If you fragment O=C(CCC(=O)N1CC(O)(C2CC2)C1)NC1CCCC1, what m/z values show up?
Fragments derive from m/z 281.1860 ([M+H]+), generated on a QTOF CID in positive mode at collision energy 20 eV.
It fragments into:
M/Z:
96.0817,100.0400,112.0401,114.0922,168.1028,196.0975,281.1863
height:
3,10,4,22,61,100,9
ann:
C6H10N+,C4H6NO2+,C5H6NO2+,C6H12NO+,C9H14NO2+,C10H14NO3+,C15H25N2O3+
Collision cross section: 174.4
